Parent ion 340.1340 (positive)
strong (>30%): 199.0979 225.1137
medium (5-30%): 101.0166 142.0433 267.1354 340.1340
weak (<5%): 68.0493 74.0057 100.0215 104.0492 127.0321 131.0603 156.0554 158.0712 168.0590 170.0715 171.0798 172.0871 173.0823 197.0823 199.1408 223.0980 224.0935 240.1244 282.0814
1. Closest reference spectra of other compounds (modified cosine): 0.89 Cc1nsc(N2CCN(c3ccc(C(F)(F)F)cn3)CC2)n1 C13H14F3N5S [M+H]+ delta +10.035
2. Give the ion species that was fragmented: [M+H]+
3. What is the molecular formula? C16H17N7S
4. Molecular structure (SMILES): Cc1nsc(N2CCN(c3ccc(-c4cccnc4)nn3)CC2)n1
5. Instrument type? Orbitrap ID-X
6. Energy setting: 45% (normalized)
